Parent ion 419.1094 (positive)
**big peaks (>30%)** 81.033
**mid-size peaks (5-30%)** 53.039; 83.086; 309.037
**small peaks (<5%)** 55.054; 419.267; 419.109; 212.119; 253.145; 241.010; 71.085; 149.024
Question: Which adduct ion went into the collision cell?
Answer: [M+H]+
Question: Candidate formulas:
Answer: C20H22N2O4S2 (+0.1 ppm), C17H18ClF3N4O3 (+0.4 ppm), C14H25Cl2F5N2S (-3.5 ppm), C13H11F5N10O (-3.9 ppm), C20H16F6O3 (+4.2 ppm); 125 CHNOPSFCl formulas within 5 ppm
Question: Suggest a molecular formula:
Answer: C20H22N2O4S2
Question: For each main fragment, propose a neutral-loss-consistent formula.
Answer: 83.086 C6H11+; 81.033 C5H5O+; 53.039 C4H5+
Question: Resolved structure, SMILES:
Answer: C1CCC(C(=O)N(Cc2ccco2)c2nc3ccc(S(C)(=O)=O)cc3s2)CC1
Question: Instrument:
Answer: Orbitrap ID-X, MSn scans merged into one pseudo-MS2
Question: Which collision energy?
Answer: merged NCE 20/30/40/60
